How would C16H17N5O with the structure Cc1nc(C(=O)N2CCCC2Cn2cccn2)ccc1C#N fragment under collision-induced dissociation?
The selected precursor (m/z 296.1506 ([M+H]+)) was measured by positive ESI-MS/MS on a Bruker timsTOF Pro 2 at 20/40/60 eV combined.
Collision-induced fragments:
228.114=100 "C13H14N3O+"
117.045=88 "C7H5N2+"
90.034=21 "C6H4N+"
296.151=10 "C16H18N5O+"
145.040=9 "C8H5N2O+"
63.023=2 "C5H3+"
131.061=2 "C8H7N2+"
CCS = 172.6
